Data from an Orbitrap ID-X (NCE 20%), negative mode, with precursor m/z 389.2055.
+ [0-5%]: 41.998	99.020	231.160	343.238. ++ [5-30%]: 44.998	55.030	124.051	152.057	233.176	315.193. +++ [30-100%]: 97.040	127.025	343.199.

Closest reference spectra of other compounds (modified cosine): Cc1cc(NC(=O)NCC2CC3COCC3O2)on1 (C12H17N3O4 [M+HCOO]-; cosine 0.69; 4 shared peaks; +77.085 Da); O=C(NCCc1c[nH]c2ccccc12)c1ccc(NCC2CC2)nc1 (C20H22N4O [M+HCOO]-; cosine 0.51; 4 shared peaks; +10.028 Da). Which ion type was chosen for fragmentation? [M+HCOO]-. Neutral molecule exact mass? 344.2073. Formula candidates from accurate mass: C16H24N8O (0.0 ppm), C20H31ClF2 (-2.7 ppm), C11H24F4N8 (+3.8 ppm), C15H28N4O5 (+3.9 ppm), C13H30F2N4O2S (+4.5 ppm); 12 CHNOPSFCl formulas within 5 ppm. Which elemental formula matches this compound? C16H24N8O. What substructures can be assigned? amide, tertiary amine, piperidine, imidazole. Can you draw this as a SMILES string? Cc1nc(C2CCN(C)CC2)c2n1CCN(C(=O)Cn1cnnn1)C2.
